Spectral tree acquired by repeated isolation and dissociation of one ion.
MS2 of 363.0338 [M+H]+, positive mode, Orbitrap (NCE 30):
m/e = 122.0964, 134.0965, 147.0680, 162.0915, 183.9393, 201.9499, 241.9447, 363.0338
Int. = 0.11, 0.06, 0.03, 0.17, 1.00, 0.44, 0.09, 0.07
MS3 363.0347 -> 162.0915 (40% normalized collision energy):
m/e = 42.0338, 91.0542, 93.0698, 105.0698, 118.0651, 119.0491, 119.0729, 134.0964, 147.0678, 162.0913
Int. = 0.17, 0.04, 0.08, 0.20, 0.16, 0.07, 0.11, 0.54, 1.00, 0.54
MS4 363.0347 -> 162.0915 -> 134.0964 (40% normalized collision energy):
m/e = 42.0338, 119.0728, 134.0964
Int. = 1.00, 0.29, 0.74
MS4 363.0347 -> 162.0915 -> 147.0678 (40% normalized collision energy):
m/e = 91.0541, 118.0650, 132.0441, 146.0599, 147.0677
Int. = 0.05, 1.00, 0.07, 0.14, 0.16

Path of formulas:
C16H16BrN2O3+ -(C6H4BrNO2)-> C10H12NO+ -(CO)-> C9H12N+
C16H16BrN2O3+ -(C6H4BrNO2)-> C10H12NO+ -(CH3)-> C9H9NO+
1. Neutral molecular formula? C16H15BrN2O3
2. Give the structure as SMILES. Cc1cccc(N(C)C(=O)COC(=O)c2cncc(Br)c2)c1
